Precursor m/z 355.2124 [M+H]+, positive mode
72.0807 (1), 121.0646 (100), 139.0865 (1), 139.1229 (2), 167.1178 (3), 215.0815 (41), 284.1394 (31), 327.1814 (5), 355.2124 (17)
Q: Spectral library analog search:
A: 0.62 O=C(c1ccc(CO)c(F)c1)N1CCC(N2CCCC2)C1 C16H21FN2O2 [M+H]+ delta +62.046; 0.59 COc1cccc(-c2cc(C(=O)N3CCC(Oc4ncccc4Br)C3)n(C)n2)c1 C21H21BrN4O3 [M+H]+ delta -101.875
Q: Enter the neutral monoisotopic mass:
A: 354.2056
Q: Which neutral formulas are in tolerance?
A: C20H26N4O2 (-1.3 ppm), C11H28FN8O2P (-1.6 ppm), C13H26N10S (-3.2 ppm), C15H29F3N4S (-3.9 ppm); 20 CHNOPSFCl formulas within 5 ppm
Q: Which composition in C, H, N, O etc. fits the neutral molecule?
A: C20H26N4O2
Q: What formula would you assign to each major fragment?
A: 327.1814 C18H23N4O2+, 284.1394 C16H18N3O2+, 215.0815 C12H11N2O2+, 167.1178 C9H15N2O+, 121.0646 C8H9O+
Q: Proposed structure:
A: COc1ccc(Cn2cc(C(=O)N3CCC(N4CCCC4)C3)cn2)cc1
Q: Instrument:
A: Orbitrap ID-X
Q: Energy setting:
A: NCE 30
